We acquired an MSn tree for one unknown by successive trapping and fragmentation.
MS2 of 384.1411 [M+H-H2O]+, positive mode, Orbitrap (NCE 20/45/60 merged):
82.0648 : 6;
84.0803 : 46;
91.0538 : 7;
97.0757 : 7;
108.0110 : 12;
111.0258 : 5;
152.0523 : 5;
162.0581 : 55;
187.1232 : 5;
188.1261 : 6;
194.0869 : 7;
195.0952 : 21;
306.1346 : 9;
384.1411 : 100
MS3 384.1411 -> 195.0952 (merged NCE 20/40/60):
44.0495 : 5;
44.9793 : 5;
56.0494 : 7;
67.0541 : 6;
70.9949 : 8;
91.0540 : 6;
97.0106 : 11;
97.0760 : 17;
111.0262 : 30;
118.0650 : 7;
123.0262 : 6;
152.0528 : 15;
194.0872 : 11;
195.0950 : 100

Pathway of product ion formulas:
C17H26N3O3S2+ -(C7H11NO3S)-> C10H15N2S+
Formula	C17H27N3O4S2
Smiles	CS(=O)(=O)N1CCC(C(=O)N2CCN(CC(O)c3cccs3)CC2)CC1
